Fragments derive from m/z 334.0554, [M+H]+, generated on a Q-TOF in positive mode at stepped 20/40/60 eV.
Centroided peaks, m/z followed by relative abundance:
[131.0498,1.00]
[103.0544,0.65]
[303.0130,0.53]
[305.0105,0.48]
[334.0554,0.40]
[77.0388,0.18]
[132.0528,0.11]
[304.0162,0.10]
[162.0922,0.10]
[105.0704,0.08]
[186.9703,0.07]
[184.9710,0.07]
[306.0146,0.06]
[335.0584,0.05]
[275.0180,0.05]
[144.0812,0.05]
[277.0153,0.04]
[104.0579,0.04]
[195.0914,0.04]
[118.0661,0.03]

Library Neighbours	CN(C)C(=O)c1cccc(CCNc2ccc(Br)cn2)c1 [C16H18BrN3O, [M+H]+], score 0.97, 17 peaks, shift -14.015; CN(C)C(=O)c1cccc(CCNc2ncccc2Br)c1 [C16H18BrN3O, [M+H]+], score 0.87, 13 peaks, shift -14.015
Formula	C15H16BrN3O
Precursor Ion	C15H17BrN3O+
Fragments	303.0130 C14H12BrN2O+; 131.0498 C9H7O+; 103.0544 C8H7+
Neutral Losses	CH5N (methylamine) to 303.0130
Smiles	CNC(=O)c1cccc(CCNc2ccc(Br)cn2)c1
